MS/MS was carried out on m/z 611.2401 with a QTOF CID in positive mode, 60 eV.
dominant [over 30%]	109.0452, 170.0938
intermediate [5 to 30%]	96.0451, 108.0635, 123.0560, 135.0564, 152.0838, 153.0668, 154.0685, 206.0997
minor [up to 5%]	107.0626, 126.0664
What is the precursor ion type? [2M+H]+. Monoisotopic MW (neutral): 305.1176. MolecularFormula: C15H16FN3O3. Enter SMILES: O=C(Cc1ccccc1F)NC1COCC1Oc1cn[nH]c1.
